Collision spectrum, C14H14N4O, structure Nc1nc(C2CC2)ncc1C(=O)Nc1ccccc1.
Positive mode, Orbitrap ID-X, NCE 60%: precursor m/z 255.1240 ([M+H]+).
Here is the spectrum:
mz,intensity
52.018,5
68.013,100
68.049,21
77.038,12
94.065,4
95.024,86
95.049,39
105.044,7
107.060,6
116.049,3
128.049,9
134.071,4
143.060,11
144.044,4
162.066,4
170.071,37
